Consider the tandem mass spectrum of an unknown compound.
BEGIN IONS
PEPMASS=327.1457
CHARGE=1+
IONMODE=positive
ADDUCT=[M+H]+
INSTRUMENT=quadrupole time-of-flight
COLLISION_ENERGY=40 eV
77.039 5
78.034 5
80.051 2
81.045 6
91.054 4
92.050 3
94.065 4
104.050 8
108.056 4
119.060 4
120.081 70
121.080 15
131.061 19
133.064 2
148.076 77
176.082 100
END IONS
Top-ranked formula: C17H18N4O3
Enter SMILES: O=C(O)Cc1ccccc1NC(=O)c1ccc(N2CCCC2)nn1
What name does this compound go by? 2-{2-[6-(pyrrolidin-1-yl)pyridazine-3-amido]phenyl}acetic acid
